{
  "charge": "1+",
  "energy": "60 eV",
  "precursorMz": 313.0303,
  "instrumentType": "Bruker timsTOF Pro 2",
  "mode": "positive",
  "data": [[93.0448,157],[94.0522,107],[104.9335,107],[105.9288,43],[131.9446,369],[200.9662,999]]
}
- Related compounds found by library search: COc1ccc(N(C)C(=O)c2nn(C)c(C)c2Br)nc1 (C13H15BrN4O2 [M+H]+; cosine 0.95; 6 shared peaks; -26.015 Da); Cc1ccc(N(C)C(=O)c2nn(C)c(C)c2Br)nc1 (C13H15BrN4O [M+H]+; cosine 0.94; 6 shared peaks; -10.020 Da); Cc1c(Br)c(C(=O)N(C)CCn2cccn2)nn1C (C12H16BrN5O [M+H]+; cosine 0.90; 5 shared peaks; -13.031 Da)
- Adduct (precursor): [M+H]+
- MolecularFormula: C11H13BrN4O2
- Label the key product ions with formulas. 200.9662 C6H6BrN2O+; 94.0522 C5H6N2+; 93.0448 C5H5N2+
- Structural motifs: amide; pyrazole; aryl bromide
- SMILES: c1(CC)cnc(NC(=O)c2nn(C)c(C)c2Br)o1
